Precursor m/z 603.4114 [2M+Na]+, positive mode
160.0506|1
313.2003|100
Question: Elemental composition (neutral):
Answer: C16H26N4O
Question: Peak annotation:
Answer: 313.2003 C16H26N4NaO+
Question: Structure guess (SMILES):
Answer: Cn1cc(CNC(=O)N2CCCC3(CCCCC3)C2)cn1
Question: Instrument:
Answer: Bruker timsTOF Pro 2
Question: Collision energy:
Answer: 60 eV
Question: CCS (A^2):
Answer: 244.1
